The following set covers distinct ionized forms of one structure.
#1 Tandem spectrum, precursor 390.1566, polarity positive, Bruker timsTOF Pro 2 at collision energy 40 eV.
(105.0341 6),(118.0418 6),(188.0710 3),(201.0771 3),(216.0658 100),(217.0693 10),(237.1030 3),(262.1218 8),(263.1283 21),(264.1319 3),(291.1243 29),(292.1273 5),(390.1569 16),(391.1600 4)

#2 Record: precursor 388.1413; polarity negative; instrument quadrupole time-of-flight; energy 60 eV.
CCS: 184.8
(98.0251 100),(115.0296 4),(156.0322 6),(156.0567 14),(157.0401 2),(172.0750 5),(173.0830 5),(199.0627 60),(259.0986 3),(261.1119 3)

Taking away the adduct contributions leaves 389.1493 from 390.1566 as [M+H]+; 389.1486 from 388.1413 as [M-H]-.
Question: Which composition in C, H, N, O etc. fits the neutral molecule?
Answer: C21H19N5O3
Question: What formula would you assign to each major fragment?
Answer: from the [M+H]+ precursor, 291.1243 C17H15N4O+, 263.1283 C16H15N4+, 216.0658 C12H10NO3+, 201.0771 C10H9N4O+, 105.0341 C7H5O+
Question: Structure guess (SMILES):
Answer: Cc1nc(-c2cccc(NC(=O)c3ccc(CN4C(=O)CCC4=O)cc3)c2)n[nH]1
